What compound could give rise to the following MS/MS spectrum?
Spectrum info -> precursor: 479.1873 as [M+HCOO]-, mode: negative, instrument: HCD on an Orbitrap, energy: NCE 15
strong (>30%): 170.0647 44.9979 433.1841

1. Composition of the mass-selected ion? C24H27N6O3S-
2. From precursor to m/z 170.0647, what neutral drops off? C16H15N5O2
3. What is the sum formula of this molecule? C23H26N6OS
4. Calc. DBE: 14
5. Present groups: amide, thioether, benzene ring, pyrazole
6. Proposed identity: N-CYCLOHEXYL-2-{[9-(3,4-DIMETHYLPHENYL)PYRAZOLO[1,5-A][1,2,4]TRIAZOLO[3,4-C]PYRAZIN-3-YL]SULFANYL}ACETAMIDE
7. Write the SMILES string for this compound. Cc1ccc(-c2cc3c4nnc(SCC(=O)NC5CCCCC5)n4ccn3n2)cc1C
